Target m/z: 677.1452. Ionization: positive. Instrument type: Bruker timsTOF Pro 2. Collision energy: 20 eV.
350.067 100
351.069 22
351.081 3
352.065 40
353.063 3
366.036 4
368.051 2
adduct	[2M+Na]+
neutral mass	327.0775
formula	C17H14ClN3O2
fragments	350.067 C17H14ClN3NaO2+
